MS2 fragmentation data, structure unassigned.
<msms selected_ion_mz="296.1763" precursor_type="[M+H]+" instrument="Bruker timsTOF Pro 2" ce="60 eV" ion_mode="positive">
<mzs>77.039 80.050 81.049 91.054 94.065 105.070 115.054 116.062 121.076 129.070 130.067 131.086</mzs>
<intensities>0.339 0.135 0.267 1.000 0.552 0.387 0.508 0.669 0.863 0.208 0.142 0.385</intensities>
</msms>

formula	C18H21N3O
smiles	Cc1ccc(C2CC2)c(C(=O)NC2CCCc3cn[nH]c32)c1
